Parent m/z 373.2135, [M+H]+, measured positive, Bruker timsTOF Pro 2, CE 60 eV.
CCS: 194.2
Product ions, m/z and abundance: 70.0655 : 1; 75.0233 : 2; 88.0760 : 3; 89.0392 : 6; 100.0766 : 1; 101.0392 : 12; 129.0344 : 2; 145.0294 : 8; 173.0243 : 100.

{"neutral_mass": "372.2049", "precursor_ion": "C21H29N2O4+", "fragments": "173.0243 C10H5O3+; 145.0294 C9H5O2+; 101.0392 C8H5+; 88.0760 C4H10NO+", "formula": "C21H28N2O4", "rdbe": "9", "groups": "amide; tertiary amine; benzene ring; morpholine", "smiles": "CCC(CC)C(CNC(=O)c1cc2ccccc2oc1=O)N1CCOCC1"}
